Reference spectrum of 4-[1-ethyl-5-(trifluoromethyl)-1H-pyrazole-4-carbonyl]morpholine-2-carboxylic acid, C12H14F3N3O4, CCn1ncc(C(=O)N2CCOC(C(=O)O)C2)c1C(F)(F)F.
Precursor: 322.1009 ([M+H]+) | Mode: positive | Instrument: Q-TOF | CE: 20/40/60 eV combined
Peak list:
          MZ norm. int. %
     191.044          100
     163.012           65
     302.096           21
     322.102            9
     143.006            7
     120.020            6
      87.005            5
     276.097            4
     145.022            4
     148.051            4
     169.042            3
     173.053            3
CCS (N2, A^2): 163.9
